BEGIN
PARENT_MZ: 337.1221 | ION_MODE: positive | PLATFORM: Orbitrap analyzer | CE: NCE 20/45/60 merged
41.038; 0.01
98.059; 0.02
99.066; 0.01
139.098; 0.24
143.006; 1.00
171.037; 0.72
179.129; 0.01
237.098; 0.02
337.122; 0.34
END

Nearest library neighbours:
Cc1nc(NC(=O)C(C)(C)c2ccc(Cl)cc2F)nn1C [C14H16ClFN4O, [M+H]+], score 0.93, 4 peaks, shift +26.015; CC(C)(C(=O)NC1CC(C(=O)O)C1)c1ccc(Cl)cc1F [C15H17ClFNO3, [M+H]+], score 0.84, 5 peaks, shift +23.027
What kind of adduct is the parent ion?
[M+H]+
What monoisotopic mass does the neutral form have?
336.1153
Formulas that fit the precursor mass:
C16H26ClFS2 (-0.1 ppm), C12H23ClF2O6 (-0.9 ppm), C16H18ClFN4O (-1.5 ppm), C9H17F5N6S (-2.2 ppm); 40 CHNOPSFCl formulas within 5 ppm
Which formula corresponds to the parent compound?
C16H18ClFN4O
Top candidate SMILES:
Cc1nnc(NC(=O)C(C)(C)c2ccc(Cl)cc2F)n1C1CC1
